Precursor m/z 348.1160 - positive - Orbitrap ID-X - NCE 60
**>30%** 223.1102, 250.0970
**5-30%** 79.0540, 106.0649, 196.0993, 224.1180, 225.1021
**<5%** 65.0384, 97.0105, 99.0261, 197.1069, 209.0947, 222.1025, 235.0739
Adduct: [M+H]+
Formula: C20H17N3OS
Smiles: Cc1ccc2nc(-c3ccc(NC(=O)Cc4cccs4)cc3)[nH]c2c1
